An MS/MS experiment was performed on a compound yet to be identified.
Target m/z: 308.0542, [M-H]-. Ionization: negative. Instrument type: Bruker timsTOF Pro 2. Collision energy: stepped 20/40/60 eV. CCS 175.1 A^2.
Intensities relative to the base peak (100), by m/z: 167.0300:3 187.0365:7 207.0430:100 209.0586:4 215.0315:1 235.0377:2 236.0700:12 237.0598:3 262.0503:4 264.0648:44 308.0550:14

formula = C15H10F3NO3
groups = carboxylic acid; amide; benzene ring; aryl fluoride
smiles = O=C(O)CNC(=O)c1ccc(-c2cc(F)c(F)c(F)c2)cc1
name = 2-({3',4',5'-trifluoro-[1,1'-biphenyl]-4-yl}formamido)acetic acid
